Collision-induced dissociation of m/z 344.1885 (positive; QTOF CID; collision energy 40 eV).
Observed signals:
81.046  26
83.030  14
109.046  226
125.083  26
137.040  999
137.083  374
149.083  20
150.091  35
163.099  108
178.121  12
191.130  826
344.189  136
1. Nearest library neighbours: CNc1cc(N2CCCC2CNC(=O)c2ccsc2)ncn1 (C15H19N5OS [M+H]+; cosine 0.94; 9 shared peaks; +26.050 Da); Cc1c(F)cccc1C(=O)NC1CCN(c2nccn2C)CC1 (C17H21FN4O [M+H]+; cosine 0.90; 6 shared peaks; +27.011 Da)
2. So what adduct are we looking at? [M+H]+
3. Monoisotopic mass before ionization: 343.1808
4. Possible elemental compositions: C18H22FN5O (+1.1 ppm), C19H31Cl2N (-6.2 ppm), C14H28ClF2N3O2 (-7.5 ppm), C20H25NO4 (+8.3 ppm), C15H26FN5OS (-8.7 ppm); 36 CHNOPSFCl formulas within 10 ppm
5. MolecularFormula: C18H22FN5O
6. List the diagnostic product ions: 109.046 = fluorobenzyl
7. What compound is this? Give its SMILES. CNc1cc(N2CCCC2CNC(=O)c2cc(F)ccc2C)ncn1
